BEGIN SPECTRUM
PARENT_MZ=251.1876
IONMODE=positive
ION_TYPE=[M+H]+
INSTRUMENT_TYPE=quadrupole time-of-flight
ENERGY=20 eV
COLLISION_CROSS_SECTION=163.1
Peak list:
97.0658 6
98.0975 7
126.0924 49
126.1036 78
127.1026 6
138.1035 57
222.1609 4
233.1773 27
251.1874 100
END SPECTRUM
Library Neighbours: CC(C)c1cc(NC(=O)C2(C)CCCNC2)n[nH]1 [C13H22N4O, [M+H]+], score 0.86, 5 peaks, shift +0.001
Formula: C13H22N4O
Precursor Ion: C13H23N4O+
Rdbe: 5
Groups: amide, secondary amine, pyrrolidine, pyrazole
Smiles: CCc1cc(NC(=O)C2CNCC2(C)C)nn1C
